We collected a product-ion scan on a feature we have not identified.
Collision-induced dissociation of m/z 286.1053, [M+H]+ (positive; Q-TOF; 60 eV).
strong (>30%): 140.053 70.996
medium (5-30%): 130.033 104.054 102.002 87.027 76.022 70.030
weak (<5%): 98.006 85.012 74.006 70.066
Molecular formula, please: C12H19N3OS2
Deduced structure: CC(C)c1nc(CNC(=O)N2CCSCC2)cs1
Record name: N-{[2-(propan-2-yl)-1,3-thiazol-4-yl]methyl}thiomorpholine-4-carboxamide
